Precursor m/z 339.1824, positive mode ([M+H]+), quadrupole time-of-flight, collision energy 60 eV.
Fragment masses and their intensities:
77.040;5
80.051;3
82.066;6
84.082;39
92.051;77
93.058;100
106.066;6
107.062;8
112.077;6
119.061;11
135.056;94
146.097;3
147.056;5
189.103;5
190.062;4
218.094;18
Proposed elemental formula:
C19H22N4O2
Output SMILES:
c1ccccc1N1CCCC(N(C)C(=O)NCc2ccncc2)C1=O
